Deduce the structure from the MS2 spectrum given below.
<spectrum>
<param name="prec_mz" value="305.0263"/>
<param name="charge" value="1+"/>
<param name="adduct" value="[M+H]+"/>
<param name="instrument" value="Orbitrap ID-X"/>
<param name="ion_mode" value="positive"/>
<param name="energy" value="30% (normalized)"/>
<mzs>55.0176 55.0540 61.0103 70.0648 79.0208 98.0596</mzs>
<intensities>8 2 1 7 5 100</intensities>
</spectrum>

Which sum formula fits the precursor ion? C12H12Cl2FN2O2+. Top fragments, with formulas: 98.0596 C5H8NO+; 70.0648 C4H8N+; 55.0176 C3H3O+. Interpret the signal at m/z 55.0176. C3H3O+. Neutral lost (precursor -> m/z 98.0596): C7H4Cl2FNO. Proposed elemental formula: C12H11Cl2FN2O2. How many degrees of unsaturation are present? 7. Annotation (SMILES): O=C1CCCC(C(=O)Nc2cc(Cl)c(F)c(Cl)c2)N1.
